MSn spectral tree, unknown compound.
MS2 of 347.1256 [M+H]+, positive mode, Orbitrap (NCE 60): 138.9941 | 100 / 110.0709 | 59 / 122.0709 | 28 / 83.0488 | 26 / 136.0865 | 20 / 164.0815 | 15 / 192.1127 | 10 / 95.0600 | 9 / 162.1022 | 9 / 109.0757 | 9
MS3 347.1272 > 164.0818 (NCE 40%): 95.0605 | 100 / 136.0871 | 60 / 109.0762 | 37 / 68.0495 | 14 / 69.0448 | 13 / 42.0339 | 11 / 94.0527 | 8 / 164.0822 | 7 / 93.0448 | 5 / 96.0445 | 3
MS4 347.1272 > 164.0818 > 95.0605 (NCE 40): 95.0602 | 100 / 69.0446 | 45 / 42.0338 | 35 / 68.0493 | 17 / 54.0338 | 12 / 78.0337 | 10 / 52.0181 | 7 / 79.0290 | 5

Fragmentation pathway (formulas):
C17H20ClN4O2+ -(C9H10ClNO)-> C8H10N3O+ -(C3H3NO)-> C5H7N2+
Which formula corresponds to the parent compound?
C17H19ClN4O2
Deduced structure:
Cc1nccc(NC2COCCC2NC(=O)c2ccc(Cl)cc2)n1
Structure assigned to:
4-chloro-N-[(3S,4S)-3-[(2-methylpyrimidin-4-yl)amino]oxan-4-yl]benzamide
